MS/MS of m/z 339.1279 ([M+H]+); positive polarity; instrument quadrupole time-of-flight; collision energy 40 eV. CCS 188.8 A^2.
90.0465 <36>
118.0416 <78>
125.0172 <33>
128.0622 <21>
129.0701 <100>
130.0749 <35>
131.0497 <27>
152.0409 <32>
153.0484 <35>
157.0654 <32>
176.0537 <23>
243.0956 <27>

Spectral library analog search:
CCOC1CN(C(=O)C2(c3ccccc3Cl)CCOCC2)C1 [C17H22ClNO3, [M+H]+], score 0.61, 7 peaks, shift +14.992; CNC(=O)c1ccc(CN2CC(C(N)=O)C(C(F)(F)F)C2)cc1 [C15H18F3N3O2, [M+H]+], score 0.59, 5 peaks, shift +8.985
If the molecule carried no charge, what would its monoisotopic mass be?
338.1201
Molecular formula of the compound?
C18H18N4OS
Proposed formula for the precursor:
C18H19N4OS+
Annotate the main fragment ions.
157.0654 C11H9O+; 153.0484 C7H9N2S+; 152.0409 C7H8N2S+; 125.0172 C5H5N2S+; 90.0465 C7H6+
What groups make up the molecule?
amide, benzene ring, imidazole, thiazole
Translate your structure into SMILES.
Cc1csc(N(C(=O)c2ccc(Cn3ccnc3)cc2)C2CC2)n1
